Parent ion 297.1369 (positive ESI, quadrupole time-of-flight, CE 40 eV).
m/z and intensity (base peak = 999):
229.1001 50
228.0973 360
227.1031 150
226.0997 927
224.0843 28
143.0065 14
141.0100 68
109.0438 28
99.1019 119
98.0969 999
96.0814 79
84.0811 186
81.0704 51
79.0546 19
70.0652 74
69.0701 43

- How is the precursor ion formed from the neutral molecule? [M+H]+
- What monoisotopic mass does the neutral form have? 296.1292
- What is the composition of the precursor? C15H22ClN2O2+
- Exercise: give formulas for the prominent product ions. 226.0997 C12H17ClNO+; 98.0969 C6H12N+; 96.0814 C6H10N+; 84.0811 C5H10N+; 70.0652 C4H8N+
- m/z 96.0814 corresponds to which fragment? C6H10N+
- The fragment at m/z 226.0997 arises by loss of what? C3H5NO
- What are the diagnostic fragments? 84.0811 = tetrahydropyridinium (piperidine type)
- Formula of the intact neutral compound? C15H21ClN2O2
- Ring/double-bond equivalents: 6
- Which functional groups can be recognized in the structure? amide; primary amine; benzene ring; piperidine; aryl chloride
- Translate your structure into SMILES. CC(N)C(=O)N1CCCC(COc2ccccc2Cl)C1
